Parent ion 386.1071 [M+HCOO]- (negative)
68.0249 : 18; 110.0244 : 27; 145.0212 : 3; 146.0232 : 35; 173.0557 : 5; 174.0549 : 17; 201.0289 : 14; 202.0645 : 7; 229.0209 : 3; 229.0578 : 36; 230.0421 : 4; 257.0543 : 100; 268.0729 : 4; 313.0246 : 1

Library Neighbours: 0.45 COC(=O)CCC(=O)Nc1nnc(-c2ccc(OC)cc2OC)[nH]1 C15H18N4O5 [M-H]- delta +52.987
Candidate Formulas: C11H20F5NO3S (+1.4 ppm), C10H19F4NO7 (-2.5 ppm), C14H14F3N5O2 (-3.1 ppm), C11H16ClN9O2 (-7.8 ppm), C14H23ClF2NO2P (-10.0 ppm); 69 CHNOPSFCl formulas within 10 ppm
Formula: C14H14F3N5O2
Rdbe: 9
Groups: amide; alcohol; pyridine; pyrrolidine; trifluoromethyl
Smiles: C1CN(C(=O)c2ccc(C(F)(F)F)cn2)CC1(O)Cn1ccnn1
Instrument: Bruker timsTOF Pro 2
Collision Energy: 40 eV
Ccs: 191.2
